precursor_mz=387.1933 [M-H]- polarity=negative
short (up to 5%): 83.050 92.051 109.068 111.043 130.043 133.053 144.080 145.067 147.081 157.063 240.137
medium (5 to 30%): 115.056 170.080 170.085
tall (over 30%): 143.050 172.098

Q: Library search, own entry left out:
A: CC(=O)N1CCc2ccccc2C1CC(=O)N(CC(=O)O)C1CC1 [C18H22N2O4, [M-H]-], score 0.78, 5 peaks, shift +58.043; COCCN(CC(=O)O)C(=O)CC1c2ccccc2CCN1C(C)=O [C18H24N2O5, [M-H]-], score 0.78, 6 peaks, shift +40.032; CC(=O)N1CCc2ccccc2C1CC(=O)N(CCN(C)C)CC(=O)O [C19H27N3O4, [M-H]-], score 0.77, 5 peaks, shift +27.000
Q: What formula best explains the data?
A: C21H28N2O5
Q: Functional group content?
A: carboxylic acid; amide; methoxy; benzene ring; piperidine
Q: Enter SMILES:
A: COC(C(=O)O)C1CCN(C(=O)CC2c3ccccc3CCN2C(C)=O)CC1
Q: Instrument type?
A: Bruker timsTOF Pro 2
Q: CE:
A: 60 eV
Q: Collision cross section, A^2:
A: 189.2
